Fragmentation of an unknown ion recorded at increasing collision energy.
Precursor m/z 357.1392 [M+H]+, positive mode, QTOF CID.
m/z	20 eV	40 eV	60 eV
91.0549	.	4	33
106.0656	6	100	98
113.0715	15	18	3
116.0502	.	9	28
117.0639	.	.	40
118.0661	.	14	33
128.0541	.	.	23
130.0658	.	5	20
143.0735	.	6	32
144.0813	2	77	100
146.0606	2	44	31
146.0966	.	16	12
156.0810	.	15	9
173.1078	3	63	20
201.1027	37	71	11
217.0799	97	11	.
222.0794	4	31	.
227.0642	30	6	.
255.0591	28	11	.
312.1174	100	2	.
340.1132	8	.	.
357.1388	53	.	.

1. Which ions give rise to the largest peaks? 312.1174 C17H18N3OS+, 255.0591 C14H11N2OS+, 227.0642 C13H11N2S+, 217.0799 C12H13N2S+, 201.1027 C12H13N2O+, 173.1078 C11H13N2+, 146.0606 C9H8NO+, 130.0658 C9H8N+
2. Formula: C18H20N4O2S
3. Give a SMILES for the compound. NC(=O)C1(NCC(=O)Nc2cccc(CSc3ccccn3)c2)CC1
